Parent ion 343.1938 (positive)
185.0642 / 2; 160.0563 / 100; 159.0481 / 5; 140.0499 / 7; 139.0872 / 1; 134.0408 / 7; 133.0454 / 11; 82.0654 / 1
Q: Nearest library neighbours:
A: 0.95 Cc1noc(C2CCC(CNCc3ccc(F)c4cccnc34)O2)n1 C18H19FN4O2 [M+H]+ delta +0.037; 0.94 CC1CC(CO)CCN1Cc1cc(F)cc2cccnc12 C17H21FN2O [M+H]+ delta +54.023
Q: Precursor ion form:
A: [M+H]+
Q: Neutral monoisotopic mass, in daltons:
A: 342.1856
Q: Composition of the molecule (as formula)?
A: C19H23FN4O
Q: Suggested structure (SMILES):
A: CN1CCN(C2CCN(Cc3ccc(F)c4cccnc34)CC2)C1=O
Q: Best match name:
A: 1-{1-[(5-fluoroquinolin-8-yl)methyl]piperidin-4-yl}-3-methylimidazolidin-2-one
Q: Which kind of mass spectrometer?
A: Bruker timsTOF Pro 2
Q: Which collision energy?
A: 60 eV
Q: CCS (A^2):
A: 177.9
